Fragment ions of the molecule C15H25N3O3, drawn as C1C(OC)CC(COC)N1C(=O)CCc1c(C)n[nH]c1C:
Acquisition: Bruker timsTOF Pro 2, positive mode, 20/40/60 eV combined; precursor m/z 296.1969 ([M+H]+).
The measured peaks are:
296.1973 62 C15H26N3O3+
264.1712 37 C14H22N3O2+
156.1023 23 C8H14NO2+
151.0872 3 C8H11N2O+
146.1180 81 C7H16NO2+
114.0919 57 C6H12NO+
109.0765 100 C6H9N2+
82.0658 24 C5H8N+
80.0501 6 C5H6N+
68.0501 5 C4H6N+
CCS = 165.2
